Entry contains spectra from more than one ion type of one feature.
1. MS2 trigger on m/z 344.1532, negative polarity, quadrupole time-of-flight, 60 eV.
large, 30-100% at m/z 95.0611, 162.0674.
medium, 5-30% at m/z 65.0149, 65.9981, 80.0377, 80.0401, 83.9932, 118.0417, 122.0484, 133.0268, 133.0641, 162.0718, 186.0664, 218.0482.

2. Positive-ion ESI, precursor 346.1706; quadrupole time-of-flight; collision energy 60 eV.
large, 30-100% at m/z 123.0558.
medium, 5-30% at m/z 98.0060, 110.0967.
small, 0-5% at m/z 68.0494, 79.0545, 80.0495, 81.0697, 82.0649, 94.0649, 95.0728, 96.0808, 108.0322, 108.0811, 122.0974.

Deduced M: 345.1605 from 344.1532 as [M-H]-, 345.1633 from 346.1706 as [M+H]+.
Which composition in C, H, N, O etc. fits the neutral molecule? C17H23N5OS
Product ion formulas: from the [M+H]+ precursor, 123.0558 C6H7N2O+, 110.0967 C7H12N+, 108.0811 C7H10N+, 98.0060 C4H4NS+, 96.0808 C6H10N+
Substance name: N-{6-azaspiro[2.5]octan-1-yl}-5-ethyl-N-[(1,3-thiazol-2-yl)methyl]-1H-pyrazole-3-carboxamide
Assigned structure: CCc1cc(C(=O)N(Cc2nccs2)C2CC23CCNCC3)n[nH]1
